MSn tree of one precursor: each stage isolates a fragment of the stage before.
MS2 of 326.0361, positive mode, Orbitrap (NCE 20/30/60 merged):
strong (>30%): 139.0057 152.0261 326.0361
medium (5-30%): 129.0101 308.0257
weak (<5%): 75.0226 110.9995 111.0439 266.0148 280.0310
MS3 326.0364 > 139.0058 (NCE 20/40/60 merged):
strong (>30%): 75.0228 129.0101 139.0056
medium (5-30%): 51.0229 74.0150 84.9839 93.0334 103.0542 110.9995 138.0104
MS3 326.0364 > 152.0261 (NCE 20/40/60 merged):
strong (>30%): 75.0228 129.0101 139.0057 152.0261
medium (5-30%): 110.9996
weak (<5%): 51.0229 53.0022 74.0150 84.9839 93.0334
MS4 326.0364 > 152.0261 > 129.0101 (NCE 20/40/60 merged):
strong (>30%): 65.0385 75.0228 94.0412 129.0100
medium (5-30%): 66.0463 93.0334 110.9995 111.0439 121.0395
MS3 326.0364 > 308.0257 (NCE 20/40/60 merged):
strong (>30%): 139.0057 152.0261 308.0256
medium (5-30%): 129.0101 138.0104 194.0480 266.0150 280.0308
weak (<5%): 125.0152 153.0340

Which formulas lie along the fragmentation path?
C13H13ClN3O3S+ -(C5H6N2O3S)-> C8H7ClN+
C13H13ClN3O3S+ -(H2O)-> C13H11ClN3O2S+
{"adduct": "[M+H]+", "formula": "C13H12ClN3O3S", "smiles": "CC(=NNC1=NC(=O)C(CC(=O)O)S1)c1ccc(Cl)cc1"}
